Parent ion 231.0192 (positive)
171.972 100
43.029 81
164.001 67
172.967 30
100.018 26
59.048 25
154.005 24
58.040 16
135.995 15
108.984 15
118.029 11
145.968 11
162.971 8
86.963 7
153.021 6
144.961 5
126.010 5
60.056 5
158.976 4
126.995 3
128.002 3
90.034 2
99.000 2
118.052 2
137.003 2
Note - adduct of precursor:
[M+H]+
Formula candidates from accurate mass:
C6H4ClFN6O (0.0 ppm), C7H12Cl2O4 (+2.9 ppm), C8H8Cl2N4 (-2.9 ppm), C11H3FN2O3 (-3.7 ppm), C6H6N4O4S (+4.1 ppm); 12 CHNOPSFCl formulas within 5 ppm
Provide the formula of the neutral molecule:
C8H8Cl2N4
Q: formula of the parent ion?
C8H9Cl2N4+
Note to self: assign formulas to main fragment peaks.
171.972 C7H4Cl2N+, 100.018 C7H2N+, 59.048 CH5N3+, 58.040 CH4N3+, 43.029 CH3N2+
What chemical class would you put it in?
Halobenzenes
Groups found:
guanidine, benzene ring, aryl chloride
Assigned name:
guanabenz
SMILES:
NC(N)=NN=Cc1c(Cl)cccc1Cl
Instrument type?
Orbitrap ID-X
CE:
NCE 60
